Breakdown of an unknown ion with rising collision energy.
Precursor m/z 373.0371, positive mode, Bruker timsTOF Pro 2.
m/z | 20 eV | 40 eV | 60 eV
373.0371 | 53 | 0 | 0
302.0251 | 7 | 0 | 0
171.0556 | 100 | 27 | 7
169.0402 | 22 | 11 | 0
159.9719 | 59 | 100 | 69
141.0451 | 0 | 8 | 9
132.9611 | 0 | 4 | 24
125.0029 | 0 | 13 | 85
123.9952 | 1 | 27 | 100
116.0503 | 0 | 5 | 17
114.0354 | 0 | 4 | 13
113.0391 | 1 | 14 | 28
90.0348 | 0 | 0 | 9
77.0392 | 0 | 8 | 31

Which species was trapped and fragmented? [M+H]+
Main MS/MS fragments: 159.9719 C6H4Cl2N+, 123.9952 C6H3ClN+, 77.0392 C6H5+
What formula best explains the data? C16H10Cl2N6O
Report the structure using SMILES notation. O=c1c2cnn(-c3ccccc3)c2nnn1Cc1ncc(Cl)cc1Cl
